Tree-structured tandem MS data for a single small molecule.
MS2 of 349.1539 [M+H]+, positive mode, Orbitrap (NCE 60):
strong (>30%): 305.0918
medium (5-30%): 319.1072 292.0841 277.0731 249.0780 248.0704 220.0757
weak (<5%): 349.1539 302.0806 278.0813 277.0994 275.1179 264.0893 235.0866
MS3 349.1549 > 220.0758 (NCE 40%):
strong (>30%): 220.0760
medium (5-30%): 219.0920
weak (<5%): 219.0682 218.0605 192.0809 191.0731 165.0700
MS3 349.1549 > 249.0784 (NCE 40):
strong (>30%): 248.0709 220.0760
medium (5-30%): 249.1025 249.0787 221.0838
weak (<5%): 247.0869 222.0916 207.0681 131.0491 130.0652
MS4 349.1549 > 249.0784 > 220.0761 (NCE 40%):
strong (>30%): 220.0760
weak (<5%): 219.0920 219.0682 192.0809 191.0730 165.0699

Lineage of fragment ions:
C21H21N2O3+ -(C6H11NO2)-> C15H10NO+
C21H21N2O3+ -(C5H10NO)-> C16H11NO2+ -(CHO)-> C15H10NO+
Question: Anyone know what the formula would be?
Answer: C21H20N2O3
Question: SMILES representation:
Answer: CCN(CC)c1cc2oc(=O)c(-c3nc4ccccc4o3)cc2cc1C
Question: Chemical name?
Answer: EMI56
